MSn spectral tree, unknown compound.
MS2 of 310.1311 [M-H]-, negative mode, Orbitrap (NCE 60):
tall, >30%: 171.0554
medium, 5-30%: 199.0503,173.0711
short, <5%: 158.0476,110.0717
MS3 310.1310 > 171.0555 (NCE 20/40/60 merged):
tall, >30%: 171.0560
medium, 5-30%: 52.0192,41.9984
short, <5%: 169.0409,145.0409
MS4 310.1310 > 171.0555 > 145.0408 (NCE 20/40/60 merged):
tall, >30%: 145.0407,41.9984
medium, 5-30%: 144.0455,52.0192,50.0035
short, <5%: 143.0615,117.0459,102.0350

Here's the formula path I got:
C16H16N5O2- -(C6H9N3O)-> C10H7N2O- -(C2H2)-> C8H5N2O-
{"formula": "C16H17N5O2", "smiles": "Cc1n[nH]c(C)c1NC(=O)CCc1nc(=O)c2ccccc2[nH]1"}
